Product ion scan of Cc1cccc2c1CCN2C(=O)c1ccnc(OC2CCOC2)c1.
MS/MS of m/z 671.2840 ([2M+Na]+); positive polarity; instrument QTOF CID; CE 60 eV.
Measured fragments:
105.0708:100 119.0816:7 128.0479:8 145.0400:5 159.0562:28 172.0389:52
